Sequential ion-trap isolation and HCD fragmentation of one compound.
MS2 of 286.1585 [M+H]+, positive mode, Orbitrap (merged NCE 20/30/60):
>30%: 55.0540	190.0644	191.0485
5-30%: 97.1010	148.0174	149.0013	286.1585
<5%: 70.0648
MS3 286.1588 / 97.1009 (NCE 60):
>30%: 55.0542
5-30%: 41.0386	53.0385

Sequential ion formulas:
C13H24N3O2S+, minus C6H11N3O2S gives C7H13+
1. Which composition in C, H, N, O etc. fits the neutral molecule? C13H23N3O2S
2. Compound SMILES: CC(C)n1cnc(S(=O)(=O)NC2CCCC2(C)C)c1
